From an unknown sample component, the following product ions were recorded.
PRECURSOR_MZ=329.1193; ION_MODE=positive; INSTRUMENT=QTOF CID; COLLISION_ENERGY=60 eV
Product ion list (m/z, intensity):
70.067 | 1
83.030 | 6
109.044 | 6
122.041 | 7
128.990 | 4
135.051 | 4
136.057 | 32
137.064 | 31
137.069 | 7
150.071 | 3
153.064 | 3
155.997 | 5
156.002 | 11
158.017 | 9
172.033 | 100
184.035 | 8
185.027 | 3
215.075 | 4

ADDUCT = [M+H]+
NEUTRAL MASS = 328.1102
PRECURSOR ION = C14H19ClFN4O2+
FRAGMENTS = 172.033 C8H8ClFN+, 137.064 C8H8FN+, 136.057 C8H7FN+
DIAGNOSTIC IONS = 109.044 = fluorobenzyl
FORMULA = C14H18ClFN4O2
RDBE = 7
GROUPS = amide, aniline nitrogen, urea, benzene ring, piperazine, aryl fluoride, aryl chloride
SMILES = CNC(=O)NCC(=O)N1CCN(c2ccc(F)cc2Cl)CC1
